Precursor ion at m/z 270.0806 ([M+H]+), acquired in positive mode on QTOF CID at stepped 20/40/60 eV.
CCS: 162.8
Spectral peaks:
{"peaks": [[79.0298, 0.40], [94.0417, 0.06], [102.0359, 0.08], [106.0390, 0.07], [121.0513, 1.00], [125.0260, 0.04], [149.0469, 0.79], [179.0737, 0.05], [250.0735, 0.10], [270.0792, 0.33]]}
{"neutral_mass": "269.0724", "precursor_ion": "C10H10F2N5O2+", "formula": "C10H9F2N5O2", "rdbe": "8", "smiles": "CC(F)(F)CNC(=O)c1nc(-c2cnccn2)no1"}
